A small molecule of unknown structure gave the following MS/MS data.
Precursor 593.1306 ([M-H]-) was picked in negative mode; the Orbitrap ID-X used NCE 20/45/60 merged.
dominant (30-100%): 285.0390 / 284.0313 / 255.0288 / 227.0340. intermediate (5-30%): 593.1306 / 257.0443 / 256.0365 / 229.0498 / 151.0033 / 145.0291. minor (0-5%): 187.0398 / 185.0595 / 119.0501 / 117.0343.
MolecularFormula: C30H26O13. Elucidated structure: O=C(C=Cc1ccc(O)cc1)OCC1OC(Oc2c(-c3ccc(O)cc3)oc3cc(O)cc(O)c3c2=O)C(O)C(O)C1O. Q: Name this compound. Tiliroside. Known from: Quercus ilex, Phlomoides spectabilis, Pteridium aquilinum, Platanus orientalis and others.
